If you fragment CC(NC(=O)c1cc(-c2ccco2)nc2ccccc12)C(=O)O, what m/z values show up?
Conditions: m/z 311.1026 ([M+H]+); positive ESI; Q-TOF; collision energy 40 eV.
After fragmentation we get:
  167.074 / 0.121 [C12H9N+]
  168.081 / 0.117 [C12H10N+]
  195.069 / 0.334 [C13H9NO+]
  210.093 / 0.357
  237.103 / 1.000 [C15H13N2O+]
  239.082 / 0.078 [C14H11N2O2+]
  265.098 / 0.197 [C16H13N2O2+]
  267.114 / 0.097 [C16H15N2O2+]
